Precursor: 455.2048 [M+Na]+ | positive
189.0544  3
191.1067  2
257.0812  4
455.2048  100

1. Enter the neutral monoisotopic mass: 432.2148
2. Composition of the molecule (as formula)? C24H32O7
3. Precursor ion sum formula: C24H32NaO7+
4. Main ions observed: 189.0544 C11H9O3+
5. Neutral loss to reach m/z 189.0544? C13H23NaO4
6. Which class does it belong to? Lignans, neolignans and related compounds > Dibenzylbutane lignans
7. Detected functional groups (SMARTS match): methoxy, benzene ring
8. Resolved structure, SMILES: COCC(Cc1ccc(OC)c(OC)c1)C(COC)Cc1cc(OC)c2c(c1)OCO2
9. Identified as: Niranthin
10. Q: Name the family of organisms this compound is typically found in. Phyllanthaceae
11. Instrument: Orbitrap ID-X
12. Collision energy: 20% (normalized)
